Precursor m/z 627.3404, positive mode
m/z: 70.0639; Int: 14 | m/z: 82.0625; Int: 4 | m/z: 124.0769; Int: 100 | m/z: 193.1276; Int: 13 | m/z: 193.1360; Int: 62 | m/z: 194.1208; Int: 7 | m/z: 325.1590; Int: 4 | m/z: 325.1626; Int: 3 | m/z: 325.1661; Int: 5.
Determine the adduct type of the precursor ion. [2M+Na]+. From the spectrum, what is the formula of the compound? C16H22N4O2. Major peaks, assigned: 124.0769 C7H10NO+; 82.0625 C3H9NNa+; 70.0639 C4H8N+. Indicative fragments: 70.0639 = pyrrolinium (proline/pyrrolidine immonium). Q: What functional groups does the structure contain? tertiary amine; pyrrolidine. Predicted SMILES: CC(C)c1cnc(CN2CCCC2c2noc(C3CC3)n2)o1. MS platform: Bruker timsTOF Pro 2. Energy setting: 60 eV. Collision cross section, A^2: 248.0.
